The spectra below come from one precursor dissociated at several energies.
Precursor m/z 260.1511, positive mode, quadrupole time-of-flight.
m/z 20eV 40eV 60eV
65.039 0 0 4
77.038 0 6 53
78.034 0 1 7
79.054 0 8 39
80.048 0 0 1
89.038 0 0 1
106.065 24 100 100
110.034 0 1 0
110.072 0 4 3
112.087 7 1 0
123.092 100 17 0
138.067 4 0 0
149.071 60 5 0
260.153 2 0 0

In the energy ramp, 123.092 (C7H11N2+) starts as the base peak and 106.065 (C7H8N+) ends as it.
So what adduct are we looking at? [M+H]+. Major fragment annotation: 149.071 C8H9N2O+; 123.092 C7H11N2+; 106.065 C7H8N+; 77.038 C6H5+. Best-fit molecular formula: C13H17N5O. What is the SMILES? CCn1cc(NC(=O)NCc2ncccc2C)cn1.
